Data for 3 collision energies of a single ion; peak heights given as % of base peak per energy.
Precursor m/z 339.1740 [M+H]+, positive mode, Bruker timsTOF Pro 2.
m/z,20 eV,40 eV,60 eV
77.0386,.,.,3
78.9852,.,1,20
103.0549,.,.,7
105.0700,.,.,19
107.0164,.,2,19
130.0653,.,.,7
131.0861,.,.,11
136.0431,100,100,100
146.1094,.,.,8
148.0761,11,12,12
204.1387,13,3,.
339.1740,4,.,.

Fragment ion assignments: 204.1387 C13H18NO+; 148.0761 C9H10NO+; 136.0431 C4H10NO2S+; 131.0861 C10H11+; 107.0164 C3H7O2S+; 105.0700 C8H9+; 78.9852 CH3O2S+. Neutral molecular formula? C17H26N2O3S. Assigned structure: CC(C)(C)c1ccc(CCNC(=O)N2CCS(=O)(=O)CC2)cc1.
